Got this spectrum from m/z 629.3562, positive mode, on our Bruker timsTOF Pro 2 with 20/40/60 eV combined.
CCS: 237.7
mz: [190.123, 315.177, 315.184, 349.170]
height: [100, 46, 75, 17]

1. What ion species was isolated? [2M+H]+
2. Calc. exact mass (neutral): 314.1743
3. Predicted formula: C17H22N4O2
4. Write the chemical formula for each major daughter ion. 190.123 C12H16NO+
5. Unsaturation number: 9
6. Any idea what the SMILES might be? Cc1ccccc1C1CN(Cc2nnc3n2CCOC3)CCO1
